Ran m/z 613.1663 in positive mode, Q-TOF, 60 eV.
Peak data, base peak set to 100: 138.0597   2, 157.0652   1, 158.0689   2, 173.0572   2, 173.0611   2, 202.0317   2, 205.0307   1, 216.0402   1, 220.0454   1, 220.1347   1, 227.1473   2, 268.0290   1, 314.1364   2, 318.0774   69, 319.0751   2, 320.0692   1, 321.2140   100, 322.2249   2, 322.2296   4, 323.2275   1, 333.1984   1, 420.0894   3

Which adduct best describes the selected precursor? [2M+Na]+. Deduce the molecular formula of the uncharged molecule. C14H17NO4S. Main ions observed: 318.0774 C14H17NNaO4S+. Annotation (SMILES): COc1ccc(S(=O)(=O)NC(C)CO)c2ccccc12.
